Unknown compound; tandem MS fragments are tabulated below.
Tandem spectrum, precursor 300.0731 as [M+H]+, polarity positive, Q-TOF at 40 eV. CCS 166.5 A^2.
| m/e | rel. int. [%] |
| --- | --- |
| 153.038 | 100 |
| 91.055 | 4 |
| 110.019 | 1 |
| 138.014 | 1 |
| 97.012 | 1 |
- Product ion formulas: 153.038 C8H9OS+
- Loss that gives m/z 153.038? C5H9NO2S
- what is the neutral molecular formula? C13H17NO3S2
- Degrees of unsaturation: 6
- Putative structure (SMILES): CCc1cc(C(=O)NC2(C(=O)O)CCSC2)sc1C
